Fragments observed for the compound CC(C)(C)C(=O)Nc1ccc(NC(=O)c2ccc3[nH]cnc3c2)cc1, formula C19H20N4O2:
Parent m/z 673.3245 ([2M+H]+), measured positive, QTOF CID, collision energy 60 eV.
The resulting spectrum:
    mz 337.1661 abund 100 "C19H21N4O2+"
    mz 253.1088 abund 88 "C14H13N4O+"
    mz 145.0399 abund 33 "C8H5N2O+"
    mz 263.0916 abund 20 "C15H11N4O+"
    mz 119.0607 abund 16 "C7H7N2+"
    mz 199.1239 abund 2
